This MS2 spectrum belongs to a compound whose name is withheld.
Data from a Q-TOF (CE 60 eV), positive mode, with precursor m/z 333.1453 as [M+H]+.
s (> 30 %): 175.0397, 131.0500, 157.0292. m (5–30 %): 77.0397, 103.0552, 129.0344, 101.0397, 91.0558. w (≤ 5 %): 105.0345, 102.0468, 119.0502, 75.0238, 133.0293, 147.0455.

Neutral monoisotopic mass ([M+H]+): 333.1453 - 1.0073 = 332.1380 Da
The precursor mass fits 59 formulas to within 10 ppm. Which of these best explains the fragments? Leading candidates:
C17H20N2O5 +2.4 ppm, 100%
C10H18ClFN10 -2.5 ppm, 100%
C15H17FN6O2 -5.1 ppm, 100%
C11H21N6O4P +5.5 ppm, 95%
Tied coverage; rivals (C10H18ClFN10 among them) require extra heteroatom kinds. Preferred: C17H20N2O5, +2.4 ppm, RDBE 9.
Main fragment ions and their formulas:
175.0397 C10H7O3+, loss of C7H14N2O2
157.0292 C10H5O2+, loss of C7H16N2O3
131.0500 C9H7O+, loss of C8H14N2O4
129.0344 C9H5O+, loss of C8H16N2O4
103.0552 C8H7+, loss of C9H14N2O5
102.0468 C8H6+, loss of C9H15N2O5
101.0397 C8H5+, loss of C9H16N2O5
91.0558 C7H7+, loss of C10H14N2O5; benzyl/tropylium
77.0397 C6H5+, loss of C11H16N2O5; phenyl
Product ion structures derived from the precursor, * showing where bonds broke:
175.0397 *Cc1ccc2oc(C(=O)O)cc2c1
157.0292 *Cc1ccc2oc(C(*)=O)cc2c1
131.0500 *Cc1ccc2oc(*)cc2c1
129.0344 *Cc1ccc2oc(*)cc2c1
Compound: CC(=O)NCC1CN(Cc2ccc3oc(C(=O)O)cc3c2)CCO1; Formula: C17H20N2O5
